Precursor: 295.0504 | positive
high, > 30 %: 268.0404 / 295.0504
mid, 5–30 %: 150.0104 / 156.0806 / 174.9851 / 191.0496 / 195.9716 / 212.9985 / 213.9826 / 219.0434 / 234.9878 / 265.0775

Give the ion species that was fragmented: [M+H]+. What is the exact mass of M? 294.0439. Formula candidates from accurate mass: C7H13ClF2N2O6 (+0.4 ppm), C9H17Cl2FO5 (-2.0 ppm), C13H12Cl2N4 (-2.6 ppm), C7H9F2N6O3P (-3.6 ppm), C17H11O3P (-5.0 ppm); 37 CHNOPSFCl formulas within 5 ppm. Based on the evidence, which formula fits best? C13H12Cl2N4. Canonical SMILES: Nc1nc(NC2CC2)cc(-c2cccc(Cl)c2Cl)n1. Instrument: Orbitrap ID-X, MSn scans merged into one pseudo-MS2. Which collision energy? stepped or merged NCE 20/40/45/60.
